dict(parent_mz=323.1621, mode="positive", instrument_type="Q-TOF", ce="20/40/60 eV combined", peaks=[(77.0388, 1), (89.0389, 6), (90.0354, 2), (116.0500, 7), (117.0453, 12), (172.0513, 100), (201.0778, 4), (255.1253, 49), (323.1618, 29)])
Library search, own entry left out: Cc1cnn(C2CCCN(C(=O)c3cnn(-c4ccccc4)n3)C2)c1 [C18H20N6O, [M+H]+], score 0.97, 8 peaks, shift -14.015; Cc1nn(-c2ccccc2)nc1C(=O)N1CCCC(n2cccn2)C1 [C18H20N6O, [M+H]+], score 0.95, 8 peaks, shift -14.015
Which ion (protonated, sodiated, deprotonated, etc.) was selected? [M+H]+
Theoretical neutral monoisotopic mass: 322.1542
Which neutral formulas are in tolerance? C17H18N6O (+1.9 ppm), C16H28ClFOS (+4.6 ppm), C12H24FN4O3P (-6.8 ppm), C13H24ClFN4O2 (-7.3 ppm); 39 CHNOPSFCl formulas within 10 ppm
Candidate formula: C17H18N6O
Formula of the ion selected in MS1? C17H19N6O+
What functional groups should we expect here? amide; benzene ring; piperidine; pyrazole
SMILES: c1nn(-c2ccccc2)nc1C(=O)N1CCCC(n2cccn2)C1
